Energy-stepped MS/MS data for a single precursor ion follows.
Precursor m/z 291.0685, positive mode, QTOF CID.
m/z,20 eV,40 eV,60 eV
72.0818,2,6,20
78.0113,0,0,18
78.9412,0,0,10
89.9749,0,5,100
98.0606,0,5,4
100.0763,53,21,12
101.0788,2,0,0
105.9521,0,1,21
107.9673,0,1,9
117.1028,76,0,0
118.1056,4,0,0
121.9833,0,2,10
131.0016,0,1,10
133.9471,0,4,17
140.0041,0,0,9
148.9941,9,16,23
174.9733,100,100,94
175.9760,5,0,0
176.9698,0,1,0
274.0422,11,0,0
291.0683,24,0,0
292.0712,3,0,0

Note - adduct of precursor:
[M+H]+
What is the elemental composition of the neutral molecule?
C10H15ClN4O2S
Resolved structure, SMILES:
Cc1nsc(NC(=O)NCC(C)(C)C(N)=O)c1Cl
Putative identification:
3-{[(4-chloro-3-methyl-1,2-thiazol-5-yl)carbamoyl]amino}-2,2-dimethylpropanamide
